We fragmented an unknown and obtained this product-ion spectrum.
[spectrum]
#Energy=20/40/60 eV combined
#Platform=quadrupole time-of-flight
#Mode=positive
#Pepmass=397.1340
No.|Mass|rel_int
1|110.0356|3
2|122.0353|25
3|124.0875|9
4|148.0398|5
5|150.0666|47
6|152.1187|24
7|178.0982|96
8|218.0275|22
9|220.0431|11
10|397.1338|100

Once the [M+H]+ adduct is accounted for, M = 397.1340 - 1.0073 = 396.1267 Da.
Formula: C20H20N4O3S, +2.8 ppm, RDBE 13 (one of 170 candidates at 10 ppm).
Which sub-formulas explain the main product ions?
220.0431 C11H10NO2S+, loss of C9H11N3O
218.0275 C11H8NO2S+, loss of C9H13N3O
178.0982 C9H12N3O+, loss of C11H9NO2S
152.1187 C8H14N3+, loss of C12H7NO3S
150.0666 C7H8N3O+, loss of C13H13NO2S
Fragment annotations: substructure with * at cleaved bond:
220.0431 *Cc1csc(-c2ccc3c(c2)OCO3)n1
218.0275 *Cc1csc(-c2ccc3c(c2)OCO3)n1
178.0982 *C(=O)Nc1cc(C2CC2)n(CC)n1
152.1187 *Nc1cc(C2CC2)n(CC)n1
So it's CCn1nc(NC(=O)Cc2csc(-c3ccc4c(c3)OCO4)n2)cc1C1CC1, which fits C20H20N4O3S.
